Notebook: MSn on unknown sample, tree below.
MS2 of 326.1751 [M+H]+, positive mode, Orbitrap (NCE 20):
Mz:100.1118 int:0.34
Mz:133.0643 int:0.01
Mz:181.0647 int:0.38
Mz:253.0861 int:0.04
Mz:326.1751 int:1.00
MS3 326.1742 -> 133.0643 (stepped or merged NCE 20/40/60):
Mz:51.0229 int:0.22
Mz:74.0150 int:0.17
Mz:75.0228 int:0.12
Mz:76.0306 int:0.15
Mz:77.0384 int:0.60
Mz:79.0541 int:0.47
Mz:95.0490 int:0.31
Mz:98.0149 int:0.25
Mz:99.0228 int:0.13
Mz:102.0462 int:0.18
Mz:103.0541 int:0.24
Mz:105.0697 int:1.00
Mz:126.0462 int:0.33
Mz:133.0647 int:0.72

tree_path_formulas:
C20H24NO3+ -(C11H15NO2)-> C9H9O+
- State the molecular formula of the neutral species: C20H23NO3
- Inferred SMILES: CCN(CC)CCOC(=O)C1c2ccccc2Oc2ccccc21
